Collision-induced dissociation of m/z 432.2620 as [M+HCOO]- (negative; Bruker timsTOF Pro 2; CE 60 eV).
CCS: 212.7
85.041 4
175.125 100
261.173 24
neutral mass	387.2634
formula	C21H33N5O2
fragments	261.173 C14H21N4O-; 175.125 C11H15N2-; 85.041 C3H5N2O-
groups	amide, urea, pyridine, piperidine
smiles	CC1CCCN(c2cc(C(=O)NCCNC(=O)NC3CCCCC3)ccn2)C1
